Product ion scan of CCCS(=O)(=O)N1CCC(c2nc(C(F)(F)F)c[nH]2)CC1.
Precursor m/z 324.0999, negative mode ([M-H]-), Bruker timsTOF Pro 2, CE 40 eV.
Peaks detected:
peak_mz: [122.0278, 161.0335, 178.0783, 189.0643, 198.0846, 216.0754, 218.0918]
intensity: [3, 6, 3, 6, 4, 6, 100]
label: ["C3H8NO2S-", "C6H4F3N2-", "C9H9FN3-", "C8H8F3N2-", "C9H10F2N3-", "C9H9F3N3-", "C9H11F3N3-"]
